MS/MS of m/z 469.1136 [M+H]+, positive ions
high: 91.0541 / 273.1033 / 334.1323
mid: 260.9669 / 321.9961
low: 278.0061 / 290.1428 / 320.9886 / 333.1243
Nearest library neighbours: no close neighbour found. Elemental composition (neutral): C21H26BrFN2O4. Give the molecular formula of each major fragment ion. 334.1323 C17H19FN2O4+, 321.9961 C10H12BrFN2O4+, 260.9669 C8H7BrFN2O2+, 91.0541 C7H7+. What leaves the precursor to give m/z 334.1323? C4H8Br. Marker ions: 91.0541 = benzyl/tropylium. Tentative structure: O(C(=O)Nc1cc(Br)c(NCC(O)COCc2ccccc2)cc1F)C(C)(C)C. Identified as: (R)-tert-butyl (4-((3-(benzyloxy)-2-hydroxypropyl)aMino)-5-broMo-2-fluorophenyl)carbaMate. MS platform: Orbitrap ID-X. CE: NCE 30.
